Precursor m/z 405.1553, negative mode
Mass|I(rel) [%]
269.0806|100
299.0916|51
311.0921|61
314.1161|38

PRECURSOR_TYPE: [M+HCOO]-. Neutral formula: C20H24O6. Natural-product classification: Shikimates and Phenylpropanoids > Lignans. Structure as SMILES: COc1cc(C2Oc3c(OC)cc(CCCO)cc3C2CO)ccc1O. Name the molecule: Dihydrodehydrodiconiferyl alcohol. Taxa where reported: Santalum album, Eucommia ulmoides and 9 more. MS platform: Orbitrap ID-X. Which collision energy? 60% (normalized).
